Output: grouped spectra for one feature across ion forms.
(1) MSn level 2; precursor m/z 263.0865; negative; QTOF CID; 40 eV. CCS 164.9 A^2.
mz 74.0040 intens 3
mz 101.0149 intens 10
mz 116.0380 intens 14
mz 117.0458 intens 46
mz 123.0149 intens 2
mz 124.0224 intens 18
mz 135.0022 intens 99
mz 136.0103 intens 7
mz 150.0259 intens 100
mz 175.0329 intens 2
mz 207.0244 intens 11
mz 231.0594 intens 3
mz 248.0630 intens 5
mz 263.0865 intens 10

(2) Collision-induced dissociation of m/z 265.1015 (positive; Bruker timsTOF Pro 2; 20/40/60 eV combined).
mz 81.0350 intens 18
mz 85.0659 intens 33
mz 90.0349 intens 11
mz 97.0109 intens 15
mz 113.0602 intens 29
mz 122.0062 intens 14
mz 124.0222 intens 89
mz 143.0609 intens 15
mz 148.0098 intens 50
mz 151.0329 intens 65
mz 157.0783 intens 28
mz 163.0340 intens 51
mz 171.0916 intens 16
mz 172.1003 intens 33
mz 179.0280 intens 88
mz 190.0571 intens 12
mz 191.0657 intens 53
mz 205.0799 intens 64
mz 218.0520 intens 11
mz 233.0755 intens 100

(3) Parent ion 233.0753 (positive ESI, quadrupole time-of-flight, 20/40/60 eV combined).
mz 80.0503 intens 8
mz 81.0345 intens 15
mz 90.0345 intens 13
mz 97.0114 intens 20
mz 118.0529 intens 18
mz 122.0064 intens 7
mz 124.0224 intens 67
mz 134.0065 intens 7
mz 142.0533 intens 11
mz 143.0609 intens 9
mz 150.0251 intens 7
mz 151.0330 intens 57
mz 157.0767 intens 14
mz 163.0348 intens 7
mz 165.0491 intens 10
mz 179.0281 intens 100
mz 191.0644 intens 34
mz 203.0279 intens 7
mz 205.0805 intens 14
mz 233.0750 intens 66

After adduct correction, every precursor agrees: 264.0938 from 263.0865 as [M-H]-, 264.0942 from 265.1015 as [M+H]+, 264.0942 from 233.0753 as [M+H-CH3OH]+.
{"formula": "C13H16N2O2S", "fragments": "from the [M+H-CH3OH]+ precursor, 191.0644 C10H11N2S+, 179.0281 C8H7N2OS+, 151.0330 C7H7N2S+, 124.0224 C6H6NS+, 81.0345 C5H5O+", "smiles": "CCc1cc(C#N)c(NC(=O)C(OC)C2CC2)s1"}
